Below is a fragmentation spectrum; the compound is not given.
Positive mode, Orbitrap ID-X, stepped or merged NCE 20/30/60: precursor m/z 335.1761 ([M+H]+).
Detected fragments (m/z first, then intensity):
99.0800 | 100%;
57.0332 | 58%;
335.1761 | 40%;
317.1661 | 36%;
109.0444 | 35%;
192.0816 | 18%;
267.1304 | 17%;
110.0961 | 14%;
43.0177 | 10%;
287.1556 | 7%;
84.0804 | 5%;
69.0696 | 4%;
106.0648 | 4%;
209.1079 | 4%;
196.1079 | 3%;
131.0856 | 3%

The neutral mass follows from [M+H]+ as 335.1761 - 1.0073 = 334.1688 Da.
Q: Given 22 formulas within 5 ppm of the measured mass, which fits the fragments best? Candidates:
C13H24ClFN6O +1.2 ppm, 84%
C18H23FN2O3 -1.3 ppm, 94%
C12H24FN6O2P +1.7 ppm, 87%
C11H23FN8OS -3.4 ppm, 86%
C15H24F2N2O4 -4.8 ppm, 86%
Chosen: C18H23FN2O3. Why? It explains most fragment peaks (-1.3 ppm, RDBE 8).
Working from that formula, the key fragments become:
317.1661 C18H22FN2O2+, loss of water (H2O)
287.1556 C17H20FN2O+, loss of CH4O2
192.0816 C11H11FNO+, loss of C7H13NO2
110.0961 C7H12N+, loss of C11H12FNO3
109.0444 C7H6F+, loss of C11H18N2O3; fluorobenzyl
99.0800 C6H11O+, loss of C12H13FN2O2
84.0804 C5H10N+, loss of C13H14FNO3
57.0332 C3H5O+, loss of C15H19FN2O2
43.0177 C2H3O+, loss of C16H21FN2O2
Substructures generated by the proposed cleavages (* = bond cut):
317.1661 *CCCC(C)(C*)C(=O)NC1CCN(Cc2ccc(F)cc2)C1=O
192.0816 *C1CCN(Cc2ccc(F)cc2)C1=O
109.0444 *Cc1ccc(F)cc1
99.0800 *C1(C)CCCOC1
In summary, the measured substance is CC1(C(=O)NC2CCN(Cc3ccc(F)cc3)C2=O)CCCOC1, of composition C18H23FN2O3.
